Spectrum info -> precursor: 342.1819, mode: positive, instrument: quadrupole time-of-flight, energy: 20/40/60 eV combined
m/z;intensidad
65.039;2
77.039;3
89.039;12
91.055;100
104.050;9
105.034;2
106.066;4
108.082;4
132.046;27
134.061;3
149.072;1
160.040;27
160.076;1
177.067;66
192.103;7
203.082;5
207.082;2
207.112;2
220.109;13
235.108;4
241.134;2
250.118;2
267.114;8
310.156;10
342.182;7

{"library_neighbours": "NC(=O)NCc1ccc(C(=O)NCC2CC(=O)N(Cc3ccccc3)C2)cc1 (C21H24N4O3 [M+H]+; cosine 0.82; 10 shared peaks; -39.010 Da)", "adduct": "[M+H]+", "candidate_formulas": "C19H23N3O3 (+2.0 ppm), C10H28N7O2PS (-4.9 ppm), C11H28ClN7OS (-5.4 ppm); 42 CHNOPSFCl formulas within 10 ppm", "formula": "C19H23N3O3", "smiles": "COCCN(Cc1ccccc1)C(=O)c1ccc(CNC(N)=O)cc1"}
